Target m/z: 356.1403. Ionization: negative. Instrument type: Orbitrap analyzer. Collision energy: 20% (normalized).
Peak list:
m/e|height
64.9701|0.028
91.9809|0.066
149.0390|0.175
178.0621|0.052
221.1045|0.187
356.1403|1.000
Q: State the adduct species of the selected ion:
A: [M-H]-
Q: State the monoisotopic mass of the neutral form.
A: 357.1471
Q: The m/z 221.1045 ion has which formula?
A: C10H13N4O2-
Q: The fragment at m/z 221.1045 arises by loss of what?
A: C4H9NO2S
Q: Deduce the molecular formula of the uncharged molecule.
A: C14H23N5O4S
Q: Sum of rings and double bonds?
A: 6
Q: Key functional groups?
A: sulfonamide; pyrrolidine; pyrimidine
Q: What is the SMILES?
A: Cn1c(N2CCC(NS(=O)(=O)N3CCCC3)C2)cc(=O)n(C)c1=O
